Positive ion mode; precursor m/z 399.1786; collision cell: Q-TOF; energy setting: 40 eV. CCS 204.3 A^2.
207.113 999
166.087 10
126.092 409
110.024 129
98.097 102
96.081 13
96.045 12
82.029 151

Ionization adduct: [M+H]+
Candidate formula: C19H22N6O4
Main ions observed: 207.113 C11H15N2O2+; 126.092 C7H12NO+; 82.029 C4H4NO+
Which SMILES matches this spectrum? Cc1cc(C(=O)Nc2cnn(CC3CCCCN3C(=O)c3cc(C)no3)c2)on1
